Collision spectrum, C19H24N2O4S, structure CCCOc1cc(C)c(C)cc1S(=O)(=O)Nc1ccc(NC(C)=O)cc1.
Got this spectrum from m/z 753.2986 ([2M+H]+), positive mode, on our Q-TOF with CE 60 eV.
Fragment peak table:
169.031=14 [C8H9O2S+]
165.069=5
163.055=8
150.083=49
150.078=100
149.075=16
149.071=27 [C8H9N2O+]
108.069=55 [C6H8N2+]
107.059=13 [C6H7N2+]
Ion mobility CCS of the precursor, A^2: 277.4
